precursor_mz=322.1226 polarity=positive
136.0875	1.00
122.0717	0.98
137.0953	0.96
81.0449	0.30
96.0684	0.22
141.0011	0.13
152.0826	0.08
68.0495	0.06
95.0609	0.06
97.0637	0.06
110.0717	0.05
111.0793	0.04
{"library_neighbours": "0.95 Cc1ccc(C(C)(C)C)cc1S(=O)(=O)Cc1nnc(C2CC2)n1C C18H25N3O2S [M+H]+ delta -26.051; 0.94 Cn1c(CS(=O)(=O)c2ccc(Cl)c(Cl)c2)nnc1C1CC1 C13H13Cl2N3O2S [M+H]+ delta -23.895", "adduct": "[M+H]+", "formula": "C15H19N3O3S", "precursor_ion": "C15H20N3O3S+", "fragments": "141.0011 C6H5O2S+; 136.0875 C7H10N3+; 122.0717 C6H8N3+; 110.0717 C5H8N3+; 81.0449 C4H5N2+", "smiles": "n1nc(C2CC2)n(C)c1CS(=O)(=O)c1ccc(OCC)cc1", "instrument": "Bruker timsTOF Pro 2", "collision_energy": "40 eV", "ccs": "178.4"}
